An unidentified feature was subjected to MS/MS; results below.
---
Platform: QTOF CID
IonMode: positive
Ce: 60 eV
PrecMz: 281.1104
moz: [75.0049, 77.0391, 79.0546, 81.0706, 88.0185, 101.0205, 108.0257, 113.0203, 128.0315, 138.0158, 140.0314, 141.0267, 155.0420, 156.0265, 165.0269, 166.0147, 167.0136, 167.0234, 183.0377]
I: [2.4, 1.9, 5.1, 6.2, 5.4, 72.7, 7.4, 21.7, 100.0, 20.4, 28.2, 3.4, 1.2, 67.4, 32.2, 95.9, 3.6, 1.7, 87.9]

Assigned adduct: [M+H]+. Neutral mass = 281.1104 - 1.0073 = 280.1031 Da.
Candidate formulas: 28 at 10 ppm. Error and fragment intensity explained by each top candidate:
C14H14F2N2O2 +2.8 ppm, 81%
C9H15ClF2N6 +5.9 ppm, 53%
C7H11F3N8O +8.3 ppm, 76%
Fragment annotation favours C14H14F2N2O2, with a +2.8 ppm error and RDBE of 8.
Fragment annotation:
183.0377 C8H5F2N2O+, loss of C6H10O
165.0269 C8H3F2N2+, loss of C6H12O2
81.0706 C6H9+, loss of C8H6F2N2O2
79.0546 C6H7+, loss of C8H8F2N2O2
Assigned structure O=c1c2cc(F)c(F)cc2ncn1CC1(O)CCCC1; molecular formula C14H14F2N2O2.
